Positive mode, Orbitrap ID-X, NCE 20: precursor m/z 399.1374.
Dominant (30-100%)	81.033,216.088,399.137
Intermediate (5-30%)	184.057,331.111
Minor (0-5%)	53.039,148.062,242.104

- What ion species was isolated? [M+H]+
- neutral_monoisotopic_mass: 398.1303
- Ion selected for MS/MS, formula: C19H17F2N6O2+
- Major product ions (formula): 331.111 C15H13F2N6O+; 216.088 C10H10N5O+; 184.057 C9H8F2NO+; 81.033 C5H5O+
- Peak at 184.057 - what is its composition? C9H8F2NO+
- What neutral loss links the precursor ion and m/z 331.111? C4H4O
- Composition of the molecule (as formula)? C19H16F2N6O2
- RDBE: 14
- What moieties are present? amide; benzene ring; furan; pyrazole; pyrimidine; aryl fluoride
- Best-matching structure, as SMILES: Fc1cc(F)ccc1C(=O)NCCn1ncc2c(NCc3ccco3)ncnc21
